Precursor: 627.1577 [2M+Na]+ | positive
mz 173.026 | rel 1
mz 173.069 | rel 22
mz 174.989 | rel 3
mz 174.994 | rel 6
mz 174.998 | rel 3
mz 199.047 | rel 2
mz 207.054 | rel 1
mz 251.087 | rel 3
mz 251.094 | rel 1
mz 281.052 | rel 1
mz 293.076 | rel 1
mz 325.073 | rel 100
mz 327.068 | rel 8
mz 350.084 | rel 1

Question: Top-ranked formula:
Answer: C14H14N4O2S
Question: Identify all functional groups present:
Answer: amide; thioether; benzene ring; pyrimidine
Question: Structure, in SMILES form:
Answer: CC(=O)Nc1cccc(NC(=O)CSc2ncccn2)c1
Question: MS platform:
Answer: Bruker timsTOF Pro 2
Question: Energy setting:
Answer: 60 eV
Question: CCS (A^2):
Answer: 236.1
